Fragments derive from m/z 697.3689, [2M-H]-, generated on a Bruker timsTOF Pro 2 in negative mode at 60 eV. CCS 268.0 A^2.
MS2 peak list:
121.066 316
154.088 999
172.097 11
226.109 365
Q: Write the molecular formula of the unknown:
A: C19H27NO5
Q: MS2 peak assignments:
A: 226.109 C11H16NO4-; 154.088 C8H12NO2-; 121.066 C8H9O-
Q: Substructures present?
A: carboxylic acid; amide; benzene ring
Q: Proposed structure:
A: C1(N(CCC(=O)O)C(=O)CCOc2cc(C)ccc2C)CCOCC1
